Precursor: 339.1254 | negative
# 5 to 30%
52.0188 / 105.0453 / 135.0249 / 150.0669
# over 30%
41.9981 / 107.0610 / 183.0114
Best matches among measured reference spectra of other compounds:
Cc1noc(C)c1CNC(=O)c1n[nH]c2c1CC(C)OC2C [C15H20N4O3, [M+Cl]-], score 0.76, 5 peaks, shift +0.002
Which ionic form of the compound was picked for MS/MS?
[M-H]-
Monoisotopic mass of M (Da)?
340.1336
Top-ranked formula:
C18H17FN4O2
Which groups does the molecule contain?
amide, benzene ring, pyrazole, aryl fluoride
Structure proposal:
O=C(NCCc1coc(-c2ccc(F)cc2)n1)c1n[nH]c2c1CCC2
Instrument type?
Orbitrap ID-X
Collision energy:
NCE 60
